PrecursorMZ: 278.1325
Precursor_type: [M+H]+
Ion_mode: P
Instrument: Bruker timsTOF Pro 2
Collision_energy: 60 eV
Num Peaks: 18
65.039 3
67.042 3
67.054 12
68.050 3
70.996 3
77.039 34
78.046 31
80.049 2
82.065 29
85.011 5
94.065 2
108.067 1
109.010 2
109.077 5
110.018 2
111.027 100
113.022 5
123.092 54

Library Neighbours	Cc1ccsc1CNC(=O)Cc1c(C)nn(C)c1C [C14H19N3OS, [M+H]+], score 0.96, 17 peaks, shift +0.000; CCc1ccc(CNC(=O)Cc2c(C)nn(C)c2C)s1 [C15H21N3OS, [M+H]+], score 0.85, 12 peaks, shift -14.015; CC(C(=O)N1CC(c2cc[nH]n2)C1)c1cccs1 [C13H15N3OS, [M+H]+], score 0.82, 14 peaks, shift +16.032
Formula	C14H19N3OS
Precursor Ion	C14H20N3OS+
Smiles	c1(C)c(CC(=O)NCc2ccc(C)s2)c(C)nn1C
Name	N-[(5-methylthiophen-2-yl)methyl]-2-(1,3,5-trimethyl-1H-pyrazol-4-yl)acetamide
